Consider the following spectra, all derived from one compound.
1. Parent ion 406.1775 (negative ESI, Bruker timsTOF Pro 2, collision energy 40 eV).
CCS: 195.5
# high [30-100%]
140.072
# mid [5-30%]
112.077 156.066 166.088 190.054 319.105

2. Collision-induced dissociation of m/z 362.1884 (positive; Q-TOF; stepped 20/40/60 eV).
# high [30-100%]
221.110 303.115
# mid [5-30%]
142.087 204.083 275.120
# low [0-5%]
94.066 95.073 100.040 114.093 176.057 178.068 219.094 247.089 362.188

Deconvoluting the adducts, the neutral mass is 361.1793 from 406.1775 as [M+HCOO]-, 361.1811 from 362.1884 as [M+H]+.
Identify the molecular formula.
C19H24FN3O3
Major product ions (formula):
from the [M+H]+ precursor, 303.115 C16H16FN2O3+, 275.120 C15H16FN2O2+, 221.110 C12H14FN2O+, 204.083 C12H11FNO+, 142.087 C7H12NO2+
Best-matching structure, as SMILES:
N(CCC)C(=O)CCC(=O)N1CCC(c2noc3cc(F)ccc23)CC1
